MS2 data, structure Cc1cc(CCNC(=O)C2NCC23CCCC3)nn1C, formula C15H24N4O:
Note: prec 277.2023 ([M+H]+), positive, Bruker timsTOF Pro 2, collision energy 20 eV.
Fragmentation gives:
109.066:72 110.098:40 123.093:316 140.119:309 150.103:23 155.119:43 166.099:130 220.181:22 248.176:326 260.177:254 277.203:999
